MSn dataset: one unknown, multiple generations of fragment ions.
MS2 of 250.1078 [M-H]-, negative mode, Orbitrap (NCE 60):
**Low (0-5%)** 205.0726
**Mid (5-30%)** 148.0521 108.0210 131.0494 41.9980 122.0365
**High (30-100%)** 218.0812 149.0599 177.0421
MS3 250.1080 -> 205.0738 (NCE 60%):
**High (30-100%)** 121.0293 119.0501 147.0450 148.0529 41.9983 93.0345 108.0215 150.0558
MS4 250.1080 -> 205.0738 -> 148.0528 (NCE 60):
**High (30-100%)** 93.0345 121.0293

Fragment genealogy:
C13H16NO4- -(C2H5O)-> C11H11NO3- -(C2H3NO)-> C9H8O2-
- Formula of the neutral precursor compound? C13H17NO4
- Structural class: Benzene and substituted derivatives / Benzoic acids and derivatives
- Tentative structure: C=CCc1cc(OC)c(O)c(C(=O)NCCO)c1
- Which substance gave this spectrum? Alibendol
